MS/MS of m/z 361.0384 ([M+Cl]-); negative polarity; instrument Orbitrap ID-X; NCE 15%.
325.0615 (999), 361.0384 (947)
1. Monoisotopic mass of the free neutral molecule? 326.0701
2. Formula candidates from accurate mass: C18H12F2N2S (+0.2 ppm), C14H24Cl2S2 (-2.0 ppm), C15H13F3N2OS (-3.3 ppm), C11H19ClN2O5S (-4.1 ppm), C13H7FN8O2 (+4.3 ppm); 46 CHNOPSFCl formulas within 5 ppm
3. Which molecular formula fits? C15H13F3N2OS
4. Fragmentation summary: 325.0615 C15H12F3N2OS-
5. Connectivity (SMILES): O=C(NCC1(c2ccsc2)CC1)c1ccc(C(F)(F)F)nc1
